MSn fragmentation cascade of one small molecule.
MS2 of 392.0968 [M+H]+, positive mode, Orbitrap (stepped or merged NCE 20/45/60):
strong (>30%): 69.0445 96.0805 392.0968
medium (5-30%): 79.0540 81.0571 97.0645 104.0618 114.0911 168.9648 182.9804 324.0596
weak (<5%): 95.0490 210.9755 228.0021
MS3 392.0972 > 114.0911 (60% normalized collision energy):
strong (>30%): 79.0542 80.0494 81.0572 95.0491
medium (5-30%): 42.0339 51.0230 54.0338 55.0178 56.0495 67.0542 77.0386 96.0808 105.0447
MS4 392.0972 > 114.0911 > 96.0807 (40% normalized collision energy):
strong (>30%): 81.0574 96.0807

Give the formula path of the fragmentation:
C18H23BrN3O2+ -(C12H11BrN2O)-> C6H12NO+ -(H2O)-> C6H10N+
1. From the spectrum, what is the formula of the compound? C18H22BrN3O2
2. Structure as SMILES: C(C1CC(O)C(NC(=O)CCc2cccc(Br)c2)C1)n1ccnc1
